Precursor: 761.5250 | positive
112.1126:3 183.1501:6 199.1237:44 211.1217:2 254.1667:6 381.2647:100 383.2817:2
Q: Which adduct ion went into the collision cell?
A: [2M+H]+
Q: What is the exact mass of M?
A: 380.2576
Q: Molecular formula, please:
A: C23H32N4O
Q: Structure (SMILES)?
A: c1ccc(CCn2cnc3c2CCN(C(C)C(=O)NC2CCCCC2)C3)cc1
Q: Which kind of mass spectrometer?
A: Bruker timsTOF Pro 2
Q: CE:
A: 20/40/60 eV combined
Q: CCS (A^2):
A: 281.2
